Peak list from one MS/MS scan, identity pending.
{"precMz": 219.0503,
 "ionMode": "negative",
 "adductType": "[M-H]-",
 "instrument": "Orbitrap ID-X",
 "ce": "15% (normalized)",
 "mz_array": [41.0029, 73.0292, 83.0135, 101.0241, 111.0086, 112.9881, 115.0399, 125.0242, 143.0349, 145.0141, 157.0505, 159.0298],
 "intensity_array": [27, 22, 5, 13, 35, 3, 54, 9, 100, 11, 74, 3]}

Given [M-H]-, one obtains M = 219.0503 + 1.0073 = 220.0576 Da.
5 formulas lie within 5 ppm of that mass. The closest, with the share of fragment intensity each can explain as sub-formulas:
C7H7F3N4O +1.7 ppm, 12%
C9H13FO3S +2.9 ppm, 46%
C8H12O7 -3.3 ppm, 100%
C5H12N6S2 +5.0 ppm, 0%
Alternative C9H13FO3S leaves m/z 143.0349 unexplained; C8H12O7 annotates it as C6H7O4-.
Result: C8H12O7 explains the most MS/MS signal at -3.3 ppm, RDBE 3.
Assign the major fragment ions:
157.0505 C7H9O4-, loss of CH2O3
143.0349 C6H7O4-, loss of C2H4O3
115.0399 C5H7O3-, loss of C3H4O4
111.0086 C5H3O3-, loss of C3H8O4
101.0241 C4H5O3-, loss of C4H6O4
73.0292 C3H5O2-, loss of C5H6O5
41.0029 C2HO-, loss of C6H10O6
Matched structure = dimethyl, C8H12O7, COC(=O)CC(O)(CC(=O)O)C(=O)OC
